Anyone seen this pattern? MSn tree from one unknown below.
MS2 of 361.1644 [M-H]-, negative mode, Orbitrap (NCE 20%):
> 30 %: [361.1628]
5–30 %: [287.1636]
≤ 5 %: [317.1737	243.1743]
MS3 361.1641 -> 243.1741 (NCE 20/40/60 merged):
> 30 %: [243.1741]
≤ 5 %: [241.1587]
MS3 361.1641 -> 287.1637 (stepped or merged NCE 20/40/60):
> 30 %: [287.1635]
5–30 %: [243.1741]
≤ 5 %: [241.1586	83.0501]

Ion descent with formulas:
C20H25O6- -(C3H2O5)-> C17H23O-
C20H25O6- -(C2H2O3)-> C18H23O3-
1. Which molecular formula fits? C20H26O6
2. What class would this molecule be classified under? Lipids and lipid-like molecules > Prenol lipids > Terpene lactones
3. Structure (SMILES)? CC1CCC23COC(=O)C2=CC(O)CC3C1(C)CCC1=CC(O)OC1=O
